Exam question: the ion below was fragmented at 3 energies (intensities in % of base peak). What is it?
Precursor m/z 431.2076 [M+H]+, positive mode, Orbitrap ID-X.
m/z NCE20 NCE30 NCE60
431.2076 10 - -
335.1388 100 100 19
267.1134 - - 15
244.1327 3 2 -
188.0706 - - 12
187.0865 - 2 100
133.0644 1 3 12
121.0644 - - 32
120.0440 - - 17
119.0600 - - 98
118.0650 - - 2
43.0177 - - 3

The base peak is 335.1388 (C20H19N2O3+) when the collision energy is low and 187.0865 (C11H11N2O+) when it is high.
{"formula": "C25H26N4O3", "smiles": "COc1ccc(CC(=O)Nc2ccc(-c3nc(Cn4nc(C)cc4C)c(C)o3)cc2)cc1"}
